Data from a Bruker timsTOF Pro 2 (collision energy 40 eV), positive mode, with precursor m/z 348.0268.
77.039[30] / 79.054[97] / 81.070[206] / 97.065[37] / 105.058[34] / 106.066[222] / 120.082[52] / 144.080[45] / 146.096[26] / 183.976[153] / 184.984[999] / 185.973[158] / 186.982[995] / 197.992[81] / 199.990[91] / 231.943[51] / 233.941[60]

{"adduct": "[M+H]+", "formula": "C13H18BrNO3S", "fragments": "184.984 C7H8BrN+, 183.976 C7H7BrN+, 106.066 C7H8N+, 81.070 C6H9+, 79.054 C6H7+", "diagnostic_ions": "77.039 = phenyl", "smiles": "Cc1cc(Br)ccc1NS(=O)(=O)CC1CCCCO1"}
